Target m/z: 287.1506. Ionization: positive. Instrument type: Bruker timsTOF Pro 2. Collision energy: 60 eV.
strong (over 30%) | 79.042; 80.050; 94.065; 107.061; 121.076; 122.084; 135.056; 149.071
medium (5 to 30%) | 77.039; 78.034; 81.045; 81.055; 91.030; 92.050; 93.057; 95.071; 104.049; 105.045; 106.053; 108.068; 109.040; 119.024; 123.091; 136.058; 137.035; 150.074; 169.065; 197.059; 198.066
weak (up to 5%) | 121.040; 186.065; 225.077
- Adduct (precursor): [M+H]+
- Mass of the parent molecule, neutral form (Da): 286.1430
- Which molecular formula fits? C15H18N4O2
- Structure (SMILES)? CCOc1ncccc1NC(=O)c1ccc(N(C)C)nc1
- Identify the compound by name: 6-(dimethylamino)-N-(2-ethoxypyridin-3-yl)pyridine-3-carboxamide
